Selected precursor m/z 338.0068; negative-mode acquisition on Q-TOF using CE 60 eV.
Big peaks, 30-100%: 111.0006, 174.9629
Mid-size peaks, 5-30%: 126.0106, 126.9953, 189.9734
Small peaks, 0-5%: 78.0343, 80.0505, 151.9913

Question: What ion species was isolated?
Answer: [M-H]-
Question: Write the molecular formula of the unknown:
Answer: C12H12ClF2NO4S
Question: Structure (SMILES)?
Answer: O=C(O)C1CN(S(=O)(=O)c2cccc(Cl)c2)CCC1(F)F
Question: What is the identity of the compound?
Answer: 1-(3-chlorobenzenesulfonyl)-4,4-difluoropiperidine-3-carboxylic acid
